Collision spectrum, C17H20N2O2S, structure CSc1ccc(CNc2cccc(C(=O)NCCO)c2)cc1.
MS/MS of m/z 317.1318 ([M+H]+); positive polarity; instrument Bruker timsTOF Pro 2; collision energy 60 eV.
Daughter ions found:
m/z 78.047 (I 3),
m/z 121.011 (I 9),
m/z 122.019 (I 38),
m/z 137.043 (I 100)
CCS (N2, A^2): 171.8
